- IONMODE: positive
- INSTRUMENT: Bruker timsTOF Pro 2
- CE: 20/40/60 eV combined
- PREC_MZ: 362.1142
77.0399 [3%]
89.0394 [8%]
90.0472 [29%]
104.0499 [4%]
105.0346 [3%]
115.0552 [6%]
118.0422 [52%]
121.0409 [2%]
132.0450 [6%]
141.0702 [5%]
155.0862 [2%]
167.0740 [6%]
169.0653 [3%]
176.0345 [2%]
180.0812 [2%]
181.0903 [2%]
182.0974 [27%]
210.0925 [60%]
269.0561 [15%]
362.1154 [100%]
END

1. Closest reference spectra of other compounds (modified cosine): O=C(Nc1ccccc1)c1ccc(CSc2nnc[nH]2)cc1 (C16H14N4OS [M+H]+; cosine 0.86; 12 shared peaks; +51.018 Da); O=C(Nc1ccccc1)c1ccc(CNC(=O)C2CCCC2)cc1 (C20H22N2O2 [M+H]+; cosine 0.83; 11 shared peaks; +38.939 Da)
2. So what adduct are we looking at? [M+H]+
3. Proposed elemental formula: C20H15N3O4
4. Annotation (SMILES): O=C(Nc1ccccc1)c1ccc(Cn2nc(-c3ccco3)oc2=O)cc1
5. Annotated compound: 4-{[5-(furan-2-yl)-2-oxo-2,3-dihydro-1,3,4-oxadiazol-3-yl]methyl}-N-phenylbenzamide
